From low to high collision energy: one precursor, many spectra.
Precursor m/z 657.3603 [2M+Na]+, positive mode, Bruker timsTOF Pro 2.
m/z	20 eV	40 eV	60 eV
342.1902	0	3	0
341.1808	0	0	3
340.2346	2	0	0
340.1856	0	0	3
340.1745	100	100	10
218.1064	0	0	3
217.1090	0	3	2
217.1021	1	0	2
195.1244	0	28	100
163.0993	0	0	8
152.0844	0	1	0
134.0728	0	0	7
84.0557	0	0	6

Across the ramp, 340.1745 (C16H23N5NaO2+) is the base peak at the low end and 195.1244 (C9H15N4O+) at the high end.
{"fragments": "340.1745 C16H23N5NaO2+; 195.1244 C9H15N4O+", "formula": "C16H23N5O2", "smiles": "COC1CC(c2nc(C)n[nH]2)N(Cc2noc3c2CCCC3)C1"}
